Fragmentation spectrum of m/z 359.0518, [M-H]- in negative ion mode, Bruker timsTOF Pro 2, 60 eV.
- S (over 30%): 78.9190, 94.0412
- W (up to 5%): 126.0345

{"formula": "C16H17BrN4O", "smiles": "O=C(NCCNc1cnccn1)C1CC1c1ccc(Br)cc1"}
